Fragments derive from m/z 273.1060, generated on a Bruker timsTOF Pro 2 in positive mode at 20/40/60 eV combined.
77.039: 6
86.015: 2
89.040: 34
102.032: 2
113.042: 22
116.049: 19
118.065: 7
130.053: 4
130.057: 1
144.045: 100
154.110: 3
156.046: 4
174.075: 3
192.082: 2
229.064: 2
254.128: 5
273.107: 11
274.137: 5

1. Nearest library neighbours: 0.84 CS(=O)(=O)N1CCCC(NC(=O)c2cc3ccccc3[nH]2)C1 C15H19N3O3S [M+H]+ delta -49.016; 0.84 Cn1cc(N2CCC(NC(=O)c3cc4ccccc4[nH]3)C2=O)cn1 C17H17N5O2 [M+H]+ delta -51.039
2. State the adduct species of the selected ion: [M+H-H2O]+
3. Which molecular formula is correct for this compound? C15H18N2O2S
4. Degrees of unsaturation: 8
5. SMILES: O=C(NCC1(O)CCSCC1)c1cc2ccccc2[nH]1
